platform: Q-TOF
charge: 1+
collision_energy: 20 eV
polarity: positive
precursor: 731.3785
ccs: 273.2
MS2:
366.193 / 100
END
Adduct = [2M+H]+
Formula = C20H23N5O2
